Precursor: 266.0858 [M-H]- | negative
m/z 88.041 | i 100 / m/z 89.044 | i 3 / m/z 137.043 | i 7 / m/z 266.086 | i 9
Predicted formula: C13H17NO3S
Translate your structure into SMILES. Cc1ccc(SCC(=O)NC(C)C(=O)O)c(C)c1
Which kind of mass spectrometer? Bruker timsTOF Pro 2
CE: 20 eV
CCS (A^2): 163.6
